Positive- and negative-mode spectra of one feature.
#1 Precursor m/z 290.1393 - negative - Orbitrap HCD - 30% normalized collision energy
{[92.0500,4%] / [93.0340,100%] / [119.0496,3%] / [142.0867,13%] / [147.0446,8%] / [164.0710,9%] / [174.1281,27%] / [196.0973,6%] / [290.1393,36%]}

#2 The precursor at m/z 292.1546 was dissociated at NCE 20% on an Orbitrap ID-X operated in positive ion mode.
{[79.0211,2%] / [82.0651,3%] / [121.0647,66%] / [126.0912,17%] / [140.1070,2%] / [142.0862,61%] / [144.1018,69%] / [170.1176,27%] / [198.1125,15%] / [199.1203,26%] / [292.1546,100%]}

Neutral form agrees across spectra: 291.1466 from 290.1393 as [M-H]-, 291.1473 from 292.1546 as [M+H]+.
Q: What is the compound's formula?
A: C16H21NO4
Q: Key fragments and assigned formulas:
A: from the [M-H]- precursor, 174.1281 C12H16N-; 164.0710 C9H10NO2-; 147.0446 C9H7O2-; 142.0867 C7H12NO2-; 93.0340 C6H5O-
Q: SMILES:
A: C(=O)(C(C)Oc1ccccc1)N1CCC(CC(=O)O)CC1
